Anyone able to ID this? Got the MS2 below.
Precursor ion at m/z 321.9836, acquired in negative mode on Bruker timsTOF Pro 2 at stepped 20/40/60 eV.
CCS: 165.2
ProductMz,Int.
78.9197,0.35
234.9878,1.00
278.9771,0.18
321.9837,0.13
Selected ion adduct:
[M-H]-
Molecular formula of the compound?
C12H10BrN3O3
From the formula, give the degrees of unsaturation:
9
Identify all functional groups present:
amide, benzene ring, pyrimidine, aryl bromide
Which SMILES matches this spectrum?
c1ccc(Br)cc1NC(=O)c1cn(C)c(=O)[nH]c1=O
